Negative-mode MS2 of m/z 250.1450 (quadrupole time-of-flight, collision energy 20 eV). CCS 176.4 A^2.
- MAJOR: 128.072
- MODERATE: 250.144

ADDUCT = [M-H]-
FORMULA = C14H21NO3
PRECURSOR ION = C14H20NO3-
RDBE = 5
GROUPS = carboxylic acid, amide
SMILES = O=C(O)C1CC(N(C)C(=O)CC2=CCCCC2)C1
NAME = (1s,3s)-3-[2-(cyclohex-1-en-1-yl)-N-methylacetamido]cyclobutane-1-carboxylic acid
